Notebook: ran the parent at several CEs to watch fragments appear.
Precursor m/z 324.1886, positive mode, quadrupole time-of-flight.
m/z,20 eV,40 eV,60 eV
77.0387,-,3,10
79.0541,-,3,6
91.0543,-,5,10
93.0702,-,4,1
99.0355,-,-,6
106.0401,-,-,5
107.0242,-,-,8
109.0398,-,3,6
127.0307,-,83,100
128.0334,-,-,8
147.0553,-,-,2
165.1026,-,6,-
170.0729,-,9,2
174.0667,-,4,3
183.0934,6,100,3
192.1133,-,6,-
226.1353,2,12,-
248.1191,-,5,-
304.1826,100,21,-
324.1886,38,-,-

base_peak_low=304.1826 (C17H23FN3O+); base_peak_high=127.0307 (C5H4FN2O+)
Precursor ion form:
[M+H]+
Best-fit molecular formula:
C17H23F2N3O
Output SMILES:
CC(C)Cn1cc(C(F)F)c(C(=O)N2CC3CC=CCC3C2)n1
